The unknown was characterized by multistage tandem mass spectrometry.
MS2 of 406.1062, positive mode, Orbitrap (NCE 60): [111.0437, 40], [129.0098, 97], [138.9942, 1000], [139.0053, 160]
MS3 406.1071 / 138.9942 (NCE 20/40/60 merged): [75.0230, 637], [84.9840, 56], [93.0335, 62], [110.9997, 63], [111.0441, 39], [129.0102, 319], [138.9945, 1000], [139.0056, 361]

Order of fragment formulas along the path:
C21H17ClN5O2+, minus C14H13N5O gives C7H4ClO+
1. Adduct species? [M+H]+
2. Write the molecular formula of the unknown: C21H16ClN5O2
3. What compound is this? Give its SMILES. COCCn1c(NC(=O)c2ccccc2Cl)c(C#N)c2nc3ccccc3nc21
